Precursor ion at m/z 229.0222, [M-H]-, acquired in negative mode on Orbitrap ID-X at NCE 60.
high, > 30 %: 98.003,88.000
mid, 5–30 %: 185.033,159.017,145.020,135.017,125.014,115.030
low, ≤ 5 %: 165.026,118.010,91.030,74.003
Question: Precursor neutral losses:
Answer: CO2 (carbon dioxide) to 185.033
Question: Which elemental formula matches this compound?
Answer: C9H5F3N2O2
Question: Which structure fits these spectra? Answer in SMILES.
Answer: n1c(C(F)(F)F)cn2ccc(C(=O)O)cc12
